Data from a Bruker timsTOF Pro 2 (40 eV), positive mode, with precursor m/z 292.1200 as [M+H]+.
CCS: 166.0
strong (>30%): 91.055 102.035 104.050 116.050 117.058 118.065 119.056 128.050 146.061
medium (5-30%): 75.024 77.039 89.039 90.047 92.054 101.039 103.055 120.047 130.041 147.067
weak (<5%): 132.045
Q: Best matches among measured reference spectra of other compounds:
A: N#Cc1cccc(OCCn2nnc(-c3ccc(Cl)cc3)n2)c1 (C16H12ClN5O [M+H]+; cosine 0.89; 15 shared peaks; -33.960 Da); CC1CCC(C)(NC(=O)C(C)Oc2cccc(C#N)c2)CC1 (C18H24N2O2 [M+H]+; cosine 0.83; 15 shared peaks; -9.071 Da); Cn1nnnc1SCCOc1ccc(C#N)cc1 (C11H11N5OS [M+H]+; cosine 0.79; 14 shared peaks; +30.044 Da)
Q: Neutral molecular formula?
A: C16H13N5O
Q: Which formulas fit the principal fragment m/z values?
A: 118.065 C8H8N+, 102.035 C7H4N+, 91.055 C7H7+
Q: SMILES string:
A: N#Cc1cccc(OCCn2nnc(-c3ccccc3)n2)c1
